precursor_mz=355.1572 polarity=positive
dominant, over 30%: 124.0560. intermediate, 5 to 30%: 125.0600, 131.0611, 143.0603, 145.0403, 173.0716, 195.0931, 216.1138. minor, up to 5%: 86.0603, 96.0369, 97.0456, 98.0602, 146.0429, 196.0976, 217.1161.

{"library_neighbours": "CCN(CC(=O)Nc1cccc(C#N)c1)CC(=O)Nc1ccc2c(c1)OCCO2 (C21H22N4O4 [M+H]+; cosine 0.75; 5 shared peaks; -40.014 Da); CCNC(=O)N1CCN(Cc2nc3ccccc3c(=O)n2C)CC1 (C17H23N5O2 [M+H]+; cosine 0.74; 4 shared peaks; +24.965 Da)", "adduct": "[M+H]+", "formula": "C19H19FN4O2", "smiles": "CN(CCC(=O)Nc1ccccc1C#N)CC(=O)Nc1cccc(F)c1", "instrument": "Bruker timsTOF Pro 2", "collision_energy": "40 eV", "ccs": "185.7"}
